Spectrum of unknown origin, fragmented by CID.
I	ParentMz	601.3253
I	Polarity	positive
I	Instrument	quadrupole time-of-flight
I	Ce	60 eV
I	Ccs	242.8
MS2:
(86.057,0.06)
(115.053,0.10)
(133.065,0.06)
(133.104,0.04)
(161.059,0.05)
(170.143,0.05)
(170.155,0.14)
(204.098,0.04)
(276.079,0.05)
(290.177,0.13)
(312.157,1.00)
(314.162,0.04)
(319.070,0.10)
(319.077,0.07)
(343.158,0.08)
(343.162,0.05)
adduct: [2M+Na]+
formula: C17H23NO3
smiles: CC1N(C(=O)c2ccccc2OC2CC2)CCOC1(C)C
